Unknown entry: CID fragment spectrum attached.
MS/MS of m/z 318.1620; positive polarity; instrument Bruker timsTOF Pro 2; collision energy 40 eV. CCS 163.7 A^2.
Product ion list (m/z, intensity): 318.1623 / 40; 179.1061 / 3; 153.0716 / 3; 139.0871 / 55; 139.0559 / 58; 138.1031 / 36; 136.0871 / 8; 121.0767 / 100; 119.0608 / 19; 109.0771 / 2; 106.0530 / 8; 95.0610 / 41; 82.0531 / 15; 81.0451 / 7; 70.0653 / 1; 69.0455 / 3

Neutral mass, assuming [M+H]+: 318.1620 - 1.0073 = 317.1547 Da.
Exam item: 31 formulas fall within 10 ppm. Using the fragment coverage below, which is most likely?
C10H20FN9S +0.3 ppm, 100%
C17H20FN3O2 +2.4 ppm, 100%
C20H19N3O +6.0 ppm, 100%
The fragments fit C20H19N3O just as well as C17H20FN3O2, but the true formula is C17H20FN3O2 (+2.4 ppm, RDBE 9).
Annotated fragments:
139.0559 C8H8FO+, loss of C9H13N3O
138.1031 C7H12N3+, loss of C10H9FO2
119.0608 C7H7N2+, loss of C10H14FNO2
106.0530 C6H6N2+, loss of C11H15FNO2
82.0531 C4H6N2+, loss of C13H15FNO2
Fragment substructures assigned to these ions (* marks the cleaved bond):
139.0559 *Cc1ccc(OC)c(F)c1
138.1031 *NC1CCc2nccn2C1
119.0608 *C1CCc2nccn2C1
106.0530 *CCc1nccn1C*
Spectrum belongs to 3-(3-fluoro-4-methoxyphenyl)-N-{5H,6H,7H,8H-imidazo[1,2-a]pyridin-6-yl}propanamide (C17H20FN3O2); structure given as C1(NC(=O)CCc2ccc(OC)c(F)c2)CCc2nccn2C1.
